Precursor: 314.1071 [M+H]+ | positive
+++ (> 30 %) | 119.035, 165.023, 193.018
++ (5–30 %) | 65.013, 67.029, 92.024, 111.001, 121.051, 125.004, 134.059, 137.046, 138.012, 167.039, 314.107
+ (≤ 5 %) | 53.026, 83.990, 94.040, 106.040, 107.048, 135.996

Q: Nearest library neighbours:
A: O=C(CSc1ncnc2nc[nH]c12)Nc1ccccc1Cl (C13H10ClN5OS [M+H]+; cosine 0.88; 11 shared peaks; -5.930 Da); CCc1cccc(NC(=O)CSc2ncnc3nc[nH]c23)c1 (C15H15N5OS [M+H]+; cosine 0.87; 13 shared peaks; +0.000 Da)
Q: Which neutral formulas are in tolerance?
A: C9H14F3N5O4 (+0.1 ppm), C15H15N5OS (+0.3 ppm), C11H18ClF2N3O3 (-2.1 ppm), C9H18Cl2FN7 (+4.3 ppm); 22 CHNOPSFCl formulas within 5 ppm
Q: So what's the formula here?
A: C15H15N5OS
Q: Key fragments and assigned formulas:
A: 193.018 C7H5N4OS+, 167.039 C6H7N4S+, 165.023 C6H5N4S+, 121.051 C5H5N4+, 119.035 C5H3N4+
Q: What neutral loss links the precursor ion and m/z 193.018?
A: C8H11N
Q: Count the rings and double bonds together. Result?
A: 11
Q: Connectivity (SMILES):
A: Cc1cccc(C)c1NC(=O)CSc1ncnc2nc[nH]c12
Q: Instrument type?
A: Orbitrap ID-X, MSn scans merged into one pseudo-MS2
Q: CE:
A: merged NCE 20/30/40/60
